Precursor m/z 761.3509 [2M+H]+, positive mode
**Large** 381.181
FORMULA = C22H24N2O4
FRAGMENTS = 381.181 C22H25N2O4+
INSTRUMENT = Bruker timsTOF Pro 2
COLLISION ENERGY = 20 eV
CCS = 270.9
